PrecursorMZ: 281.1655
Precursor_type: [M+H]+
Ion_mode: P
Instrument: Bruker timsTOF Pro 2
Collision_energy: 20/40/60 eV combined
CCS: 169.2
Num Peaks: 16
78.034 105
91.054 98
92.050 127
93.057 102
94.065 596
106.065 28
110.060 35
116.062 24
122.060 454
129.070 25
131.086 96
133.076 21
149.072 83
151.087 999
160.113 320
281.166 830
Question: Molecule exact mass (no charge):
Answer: 280.1576
Question: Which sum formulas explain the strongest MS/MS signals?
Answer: 160.113 C11H14N+; 151.087 C8H11N2O+; 122.060 C7H8NO+; 94.065 C6H8N+; 92.050 C6H6N+
Question: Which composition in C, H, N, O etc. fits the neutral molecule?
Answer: C18H20N2O
Question: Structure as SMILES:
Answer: C1CCC(N(C)C(=O)c2ccc(C)nc2)c2ccccc21
Question: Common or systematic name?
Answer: N,6-dimethyl-N-(1,2,3,4-tetrahydronaphthalen-1-yl)pyridine-3-carboxamide
